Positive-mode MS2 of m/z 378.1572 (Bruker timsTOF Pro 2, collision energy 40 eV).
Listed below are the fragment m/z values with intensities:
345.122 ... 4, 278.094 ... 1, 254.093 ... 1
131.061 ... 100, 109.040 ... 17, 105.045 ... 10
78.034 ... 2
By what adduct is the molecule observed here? [M+H]+
What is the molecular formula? C20H19N5O3
Connectivity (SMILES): COc1ccc(NC(=O)c2cnn(C)c2)cc1OCc1cn2ccccc2n1
